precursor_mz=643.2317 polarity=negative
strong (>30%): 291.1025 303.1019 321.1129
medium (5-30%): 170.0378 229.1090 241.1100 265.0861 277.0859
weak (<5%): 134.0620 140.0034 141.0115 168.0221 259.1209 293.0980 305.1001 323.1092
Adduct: [2M-H]-
Formula: C15H19ClN4O2
Fragments: 303.1019 C15H16ClN4O-, 241.1100 C13H13N4O-, 170.0378 C8H9ClNO-
Smiles: CN(Cc1cc(O)ccc1Cl)Cc1nnc2n1CCOCC2
Instrument: Bruker timsTOF Pro 2
Collision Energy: 60 eV
Ccs: 242.2
